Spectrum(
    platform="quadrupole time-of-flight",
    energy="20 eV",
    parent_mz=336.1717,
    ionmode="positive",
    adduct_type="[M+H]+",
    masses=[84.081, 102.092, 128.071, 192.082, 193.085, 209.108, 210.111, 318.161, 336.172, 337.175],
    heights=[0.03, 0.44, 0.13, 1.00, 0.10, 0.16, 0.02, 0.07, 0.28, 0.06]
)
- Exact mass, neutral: 335.1634
- Which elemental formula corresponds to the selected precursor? C20H22N3O2+
- Give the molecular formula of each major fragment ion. 318.161 C20H20N3O+; 209.108 C14H13N2+; 192.082 C14H10N+; 128.071 C6H10NO2+; 102.092 C5H12NO+
- State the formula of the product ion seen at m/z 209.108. C14H13N2+
- Losses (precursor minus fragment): H2O (water) to 318.161
- Which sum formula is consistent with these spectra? C20H21N3O2
- What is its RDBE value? 12
- Functional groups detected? alcohol, nitrile, urea, benzene ring, pyrrolidine
- Assigned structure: N#Cc1ccccc1-c1ccc(CNC(=O)N2CCCC2CO)cc1
